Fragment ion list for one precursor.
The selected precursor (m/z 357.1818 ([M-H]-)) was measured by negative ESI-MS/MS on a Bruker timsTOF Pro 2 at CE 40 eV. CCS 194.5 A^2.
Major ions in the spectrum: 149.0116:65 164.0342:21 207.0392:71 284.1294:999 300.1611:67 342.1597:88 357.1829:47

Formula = C20H26N2O4
Smiles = COc1ccc(NC(=O)C23CC4CC(CC(C4)C2)C3)cc1OCC(N)=O
